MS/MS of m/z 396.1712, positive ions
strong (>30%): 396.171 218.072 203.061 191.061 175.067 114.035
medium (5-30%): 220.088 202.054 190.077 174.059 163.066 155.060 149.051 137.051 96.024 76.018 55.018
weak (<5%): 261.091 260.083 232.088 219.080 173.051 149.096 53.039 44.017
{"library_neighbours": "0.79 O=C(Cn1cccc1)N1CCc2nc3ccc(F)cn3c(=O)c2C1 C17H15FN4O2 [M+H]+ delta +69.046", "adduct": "[M+H]+", "formula": "C22H22FN3O3", "precursor_ion": "C22H23FN3O3+", "smiles": "CC(C)c1ccc(OCC(=O)N2CCc3nc4ccc(F)cn4c(=O)c3C2)cc1", "instrument": "Orbitrap ID-X, MSn scans merged into one pseudo-MS2", "collision_energy": "NCE 20/40/45/60 merged"}
